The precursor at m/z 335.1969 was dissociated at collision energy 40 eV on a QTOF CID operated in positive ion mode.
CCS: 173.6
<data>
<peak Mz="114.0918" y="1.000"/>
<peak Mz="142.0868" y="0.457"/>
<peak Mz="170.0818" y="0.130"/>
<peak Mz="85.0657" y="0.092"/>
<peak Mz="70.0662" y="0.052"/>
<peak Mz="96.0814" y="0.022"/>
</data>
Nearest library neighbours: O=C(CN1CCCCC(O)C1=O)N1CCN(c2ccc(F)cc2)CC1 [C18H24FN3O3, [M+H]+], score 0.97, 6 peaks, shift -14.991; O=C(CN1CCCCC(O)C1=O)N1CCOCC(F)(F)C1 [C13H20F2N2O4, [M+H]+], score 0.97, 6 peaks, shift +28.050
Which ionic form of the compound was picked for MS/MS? [M+H]+
Formula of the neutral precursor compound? C18H26N2O4
Fragment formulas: 170.0818 C8H12NO3+; 142.0868 C7H12NO2+; 114.0918 C6H12NO+; 85.0657 C5H9O+; 70.0662 C4H8N+
2D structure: CCOc1cccc(CCNC(=O)CN2CCCCC(O)C2=O)c1
